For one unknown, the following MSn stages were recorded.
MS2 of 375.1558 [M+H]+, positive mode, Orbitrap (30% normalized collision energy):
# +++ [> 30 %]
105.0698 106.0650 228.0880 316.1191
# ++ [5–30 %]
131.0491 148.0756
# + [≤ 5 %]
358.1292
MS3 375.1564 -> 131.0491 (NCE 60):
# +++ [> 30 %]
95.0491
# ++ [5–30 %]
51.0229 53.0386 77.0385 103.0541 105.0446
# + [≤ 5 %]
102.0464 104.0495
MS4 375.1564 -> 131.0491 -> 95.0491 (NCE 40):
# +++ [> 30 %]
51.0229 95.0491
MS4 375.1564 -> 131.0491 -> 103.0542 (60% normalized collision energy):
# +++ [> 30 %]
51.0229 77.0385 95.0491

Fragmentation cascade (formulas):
C20H19N6O2+ -(C11H12N6O)-> C9H7O+ -(C3)-> C6H7O+
C20H19N6O2+ -(C11H12N6O)-> C9H7O+ -(CO)-> C8H7+
- Formula: C20H18N6O2
- Predicted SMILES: n1cc2c(=O)[nH]c(NC(CC(N)=O)c3ccccc3)nc2n1-c1ccccc1
